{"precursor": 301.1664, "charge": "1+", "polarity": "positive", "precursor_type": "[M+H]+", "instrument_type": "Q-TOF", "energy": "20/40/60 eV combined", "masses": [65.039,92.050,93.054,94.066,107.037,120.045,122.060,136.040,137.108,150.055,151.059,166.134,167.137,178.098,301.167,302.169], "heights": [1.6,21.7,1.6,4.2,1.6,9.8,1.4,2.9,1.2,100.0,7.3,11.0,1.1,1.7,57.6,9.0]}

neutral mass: 300.1586
precursor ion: C16H21N4O2+
fragments: 150.055 C8H8NO2+, 120.045 C7H6NO+, 94.066 C6H8N+, 92.050 C6H6N+
formula: C16H20N4O2
rdbe: 9
groups: amide; methoxy; pyridine; piperidine; imidazole
smiles: COc1nc(C)ccc1C(=O)N1CCCC(c2ncc[nH]2)C1
name: 3-[3-(1H-imidazol-2-yl)piperidine-1-carbonyl]-2-methoxy-6-methylpyridine
